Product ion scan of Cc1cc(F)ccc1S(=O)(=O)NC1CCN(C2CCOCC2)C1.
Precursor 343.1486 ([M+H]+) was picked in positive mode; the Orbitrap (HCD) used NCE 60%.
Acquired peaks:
41.0384:11 43.0176:36 55.0539:58 56.0492:6 57.0696:36 67.0538:76 68.0491:22 70.0647:100 82.0647:23 83.0599:9 84.0803:10 85.0645:11 97.0755:12 109.0444:12 110.0961:23 137.0507:8 157.0113:5 173.0063:15 259.0906:8 271.0912:22
